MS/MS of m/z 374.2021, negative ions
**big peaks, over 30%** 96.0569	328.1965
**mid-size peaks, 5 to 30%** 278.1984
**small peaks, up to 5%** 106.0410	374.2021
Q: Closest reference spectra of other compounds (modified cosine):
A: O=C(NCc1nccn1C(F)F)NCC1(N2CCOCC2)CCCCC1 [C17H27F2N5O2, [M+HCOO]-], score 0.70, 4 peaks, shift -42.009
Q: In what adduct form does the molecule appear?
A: [M+HCOO]-
Q: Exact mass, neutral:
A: 329.2027
Q: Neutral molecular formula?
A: C15H25F2N5O
Q: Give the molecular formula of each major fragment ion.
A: 328.1965 C15H24F2N5O-, 278.1984 C14H24N5O-, 96.0569 C4H6N3-
Q: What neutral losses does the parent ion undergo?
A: CH2O2 (formic acid from the adduct) to 328.1965
Q: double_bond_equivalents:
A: 5
Q: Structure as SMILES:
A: CN1CCCC(C)(C)C1CNC(=O)NCc1nccn1C(F)F
Q: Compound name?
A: 3-{[1-(difluoromethyl)-1H-imidazol-2-yl]methyl}-1-[(1,3,3-trimethylpiperidin-2-yl)methyl]urea
Q: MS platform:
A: Bruker timsTOF Pro 2
Q: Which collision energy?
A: 20/40/60 eV combined
Q: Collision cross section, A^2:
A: 189.1
